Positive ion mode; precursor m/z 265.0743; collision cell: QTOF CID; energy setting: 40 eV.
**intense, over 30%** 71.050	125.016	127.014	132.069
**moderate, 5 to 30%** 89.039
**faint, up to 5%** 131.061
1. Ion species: [M+H]+
2. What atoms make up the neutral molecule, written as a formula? C13H13ClN2O2
3. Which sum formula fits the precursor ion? C13H14ClN2O2+
4. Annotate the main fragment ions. 132.069 C8H8N2+; 125.016 C7H6Cl+; 89.039 C7H5+; 71.050 C4H7O+
5. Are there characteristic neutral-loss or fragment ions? 125.016 = chlorobenzyl
6. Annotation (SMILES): Clc1ccccc1Cc1noc(C2CCCO2)n1
